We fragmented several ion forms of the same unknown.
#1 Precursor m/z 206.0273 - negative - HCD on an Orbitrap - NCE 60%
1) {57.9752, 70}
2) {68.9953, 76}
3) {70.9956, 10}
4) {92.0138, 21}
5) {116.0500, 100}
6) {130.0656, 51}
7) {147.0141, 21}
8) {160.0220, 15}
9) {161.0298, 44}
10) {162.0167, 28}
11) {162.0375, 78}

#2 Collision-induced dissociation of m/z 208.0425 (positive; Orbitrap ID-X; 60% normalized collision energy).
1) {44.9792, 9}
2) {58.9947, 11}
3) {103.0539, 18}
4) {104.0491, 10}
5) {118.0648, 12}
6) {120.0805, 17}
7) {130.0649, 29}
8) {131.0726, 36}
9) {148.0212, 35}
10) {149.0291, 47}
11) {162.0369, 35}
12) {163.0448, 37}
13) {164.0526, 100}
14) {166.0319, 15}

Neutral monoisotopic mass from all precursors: 207.0346 from 206.0273 as [M-H]-; 207.0352 from 208.0425 as [M+H]+.
{"formula": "C10H9NO2S", "fragments": "from the [M+H]+ precursor, 164.0526 C9H10NS+; 163.0448 C9H9NS+; 162.0369 C9H8NS+; 149.0291 C8H7NS+; 148.0212 C8H6NS+", "smiles": "Cc1ccc2c(C)c(C(=O)O)sc2n1"}
